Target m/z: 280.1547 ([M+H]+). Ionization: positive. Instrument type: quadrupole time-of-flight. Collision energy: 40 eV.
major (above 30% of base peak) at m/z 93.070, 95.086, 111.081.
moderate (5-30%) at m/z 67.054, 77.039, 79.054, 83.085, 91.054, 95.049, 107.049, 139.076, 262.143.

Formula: C15H21NO4
Smiles: C(=O)(O)C12CC(NC(=O)C3CC4CCC(C3)O4)CC1C2
